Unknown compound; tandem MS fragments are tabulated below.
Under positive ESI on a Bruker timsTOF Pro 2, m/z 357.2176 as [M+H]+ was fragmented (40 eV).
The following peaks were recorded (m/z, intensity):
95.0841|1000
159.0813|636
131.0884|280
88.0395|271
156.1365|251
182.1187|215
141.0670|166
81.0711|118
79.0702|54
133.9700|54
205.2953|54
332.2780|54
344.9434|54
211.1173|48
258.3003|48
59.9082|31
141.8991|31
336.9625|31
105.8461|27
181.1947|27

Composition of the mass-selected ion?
C21H29N2O3+
Going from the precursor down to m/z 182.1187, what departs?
C11H13NO
Best-fit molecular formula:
C21H28N2O3
Identify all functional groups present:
urea; benzene ring; furan
Molecular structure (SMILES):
Cc1c(C(C)NC(=O)N2CCOCC(C3CCC3)C2)oc2ccccc12
